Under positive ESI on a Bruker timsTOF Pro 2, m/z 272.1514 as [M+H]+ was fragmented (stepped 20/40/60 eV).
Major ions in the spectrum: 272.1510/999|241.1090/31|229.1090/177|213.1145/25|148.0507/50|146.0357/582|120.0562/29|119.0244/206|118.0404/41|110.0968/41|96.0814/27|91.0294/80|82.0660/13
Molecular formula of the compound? C14H17N5O. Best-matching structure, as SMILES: CN1CC2(CCN(C(=O)c3ccc4nncn4c3)C2)C1.
